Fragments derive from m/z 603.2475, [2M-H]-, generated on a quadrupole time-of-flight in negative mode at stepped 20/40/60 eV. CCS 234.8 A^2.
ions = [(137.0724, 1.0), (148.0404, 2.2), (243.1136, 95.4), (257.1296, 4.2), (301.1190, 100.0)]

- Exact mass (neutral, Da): 302.1267
- Top-ranked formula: C16H18N2O4
- Annotated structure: c1cc(CNC(=O)c2ccc(C)n2C)cc(OCC(=O)O)c1
